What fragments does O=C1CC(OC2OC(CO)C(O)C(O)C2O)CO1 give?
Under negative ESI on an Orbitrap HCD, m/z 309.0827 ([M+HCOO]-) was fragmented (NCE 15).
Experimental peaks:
44.998 ... 100
89.024 ... 46
101.024 ... 9
113.024 ... 9
119.035 ... 22
161.045 ... 12
179.056 ... 71
309.082 ... 21
